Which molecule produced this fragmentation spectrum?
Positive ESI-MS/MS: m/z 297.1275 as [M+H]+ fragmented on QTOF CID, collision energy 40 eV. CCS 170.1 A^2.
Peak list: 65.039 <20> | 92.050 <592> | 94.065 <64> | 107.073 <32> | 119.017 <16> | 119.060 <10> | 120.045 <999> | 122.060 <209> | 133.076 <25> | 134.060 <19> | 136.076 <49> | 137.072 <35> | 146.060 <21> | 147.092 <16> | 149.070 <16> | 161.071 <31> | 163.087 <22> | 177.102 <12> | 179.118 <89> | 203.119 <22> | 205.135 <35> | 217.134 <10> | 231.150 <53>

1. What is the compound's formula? C14H20N2O3S
2. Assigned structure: CCCN(C(=O)c1ccc(C)nc1)C1CCS(=O)(=O)C1
3. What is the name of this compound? N-(1,1-dioxo-1lambda6-thiolan-3-yl)-6-methyl-N-propylpyridine-3-carboxamide
